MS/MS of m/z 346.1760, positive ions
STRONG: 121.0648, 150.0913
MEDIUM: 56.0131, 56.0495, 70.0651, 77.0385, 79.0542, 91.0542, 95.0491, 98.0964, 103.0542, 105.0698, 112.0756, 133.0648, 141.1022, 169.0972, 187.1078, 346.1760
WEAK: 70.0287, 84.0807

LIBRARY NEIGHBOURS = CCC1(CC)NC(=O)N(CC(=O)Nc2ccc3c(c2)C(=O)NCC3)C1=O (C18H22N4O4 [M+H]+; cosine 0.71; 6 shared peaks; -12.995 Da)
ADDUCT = [M+H]+
FORMULA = C18H23N3O4
FRAGMENTS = 150.0913 C9H12NO+; 141.1022 C7H13N2O+; 121.0648 C8H9O+
SMILES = CCC1(CC)NC(=O)N(CC(=O)N2CCc3ccc(O)cc3C2)C1=O
INSTRUMENT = Orbitrap ID-X, MSn scans merged into one pseudo-MS2
COLLISION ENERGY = stepped or merged NCE 20/30/40/60
